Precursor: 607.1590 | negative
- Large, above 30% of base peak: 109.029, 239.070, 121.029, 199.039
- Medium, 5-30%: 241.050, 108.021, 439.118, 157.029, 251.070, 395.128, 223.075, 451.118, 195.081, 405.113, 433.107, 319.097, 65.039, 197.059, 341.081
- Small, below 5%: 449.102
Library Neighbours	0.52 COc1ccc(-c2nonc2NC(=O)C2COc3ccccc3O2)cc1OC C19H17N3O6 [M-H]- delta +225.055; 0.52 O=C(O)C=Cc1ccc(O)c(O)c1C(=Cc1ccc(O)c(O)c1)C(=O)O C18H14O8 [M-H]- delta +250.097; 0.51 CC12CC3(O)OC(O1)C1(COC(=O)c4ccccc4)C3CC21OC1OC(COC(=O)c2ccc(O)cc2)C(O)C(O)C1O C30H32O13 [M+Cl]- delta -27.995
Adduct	[M+HCOO]-
Neutral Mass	562.1628
Formula	C34H26O8
Fragments	439.118 C27H19O6-, 251.070 C16H11O3-, 241.050 C14H9O4-, 239.070 C15H11O3-, 199.039 C12H7O3-, 121.029 C7H5O2-, 109.029 C6H5O2-, 108.021 C6H4O2-
Class	2-arylbenzofuran flavonoids
Np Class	Shikimates and Phenylpropanoids; Isoflavonoids; 2-arylbenzofurans
Name	Albanol A
Smiles	CC1=CC2c3c(O)cc(-c4cc5ccc(O)cc5o4)cc3OC3(c4ccc(O)cc4O)Oc4cc(O)ccc4C(C1)C23
Main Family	Moraceae
Instrument	Orbitrap ID-X
Collision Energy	NCE 60
